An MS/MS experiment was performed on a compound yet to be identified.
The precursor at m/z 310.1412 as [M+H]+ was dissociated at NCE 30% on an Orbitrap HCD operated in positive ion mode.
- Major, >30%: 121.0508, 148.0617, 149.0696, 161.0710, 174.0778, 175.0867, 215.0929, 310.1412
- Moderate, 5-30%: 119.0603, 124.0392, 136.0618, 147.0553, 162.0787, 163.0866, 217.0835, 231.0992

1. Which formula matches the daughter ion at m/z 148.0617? C6H6N5+
2. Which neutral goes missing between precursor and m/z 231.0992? C5H5N
3. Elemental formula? C15H15N7O
4. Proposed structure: n1c(N2CC(N(C)C(=O)c3ccccn3)C2)ccc2nncn12
